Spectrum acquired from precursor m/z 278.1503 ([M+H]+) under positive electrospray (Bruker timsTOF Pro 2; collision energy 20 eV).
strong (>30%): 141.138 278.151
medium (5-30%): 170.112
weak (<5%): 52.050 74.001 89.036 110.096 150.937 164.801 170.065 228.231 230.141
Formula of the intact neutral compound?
C14H19N3O3
Write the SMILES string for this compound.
COc1cc(=O)[nH]cc1C(=O)NC12CCCC1NCC2
